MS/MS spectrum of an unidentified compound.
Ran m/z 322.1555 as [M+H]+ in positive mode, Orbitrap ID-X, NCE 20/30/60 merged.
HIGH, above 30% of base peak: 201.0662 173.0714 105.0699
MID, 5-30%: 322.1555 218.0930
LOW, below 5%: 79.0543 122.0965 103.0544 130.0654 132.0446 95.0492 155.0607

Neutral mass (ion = [M+H]+): 322.1555 - 1.0073 = 321.1482 Da.
Against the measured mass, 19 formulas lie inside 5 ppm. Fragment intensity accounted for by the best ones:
C10H21FN7O2P +1.2 ppm, 98%
C19H19N3O2 +1.5 ppm, 100%
C16H20FN3O3 -2.0 ppm, 100%
C9H17F2N9O2 +2.8 ppm, 98%
Coverage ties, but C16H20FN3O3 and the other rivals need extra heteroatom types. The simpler C19H19N3O2 is right (+1.5 ppm; RDBE 12).
Fragment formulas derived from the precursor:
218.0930 C11H12N3O2+, loss of C8H8
201.0662 C11H9N2O2+, loss of C8H11N
173.0714 C10H9N2O+, loss of C9H11NO
122.0965 C8H12N+, loss of C11H8N2O2
105.0699 C8H9+, loss of C11H11N3O2
79.0543 C6H7+, loss of C13H13N3O2
Structural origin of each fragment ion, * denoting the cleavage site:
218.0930 *NC(=O)CCc1nc2ccccc2c(=O)[nH]1
201.0662 *C(=O)CCc1nc2ccccc2c(=O)[nH]1
173.0714 *CCc1nc2ccccc2c(=O)[nH]1
122.0965 *NC(C)c1ccccc1
What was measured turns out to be CC(NC(=O)CCc1nc2ccccc2c(=O)[nH]1)c1ccccc1, i.e. C19H19N3O2.
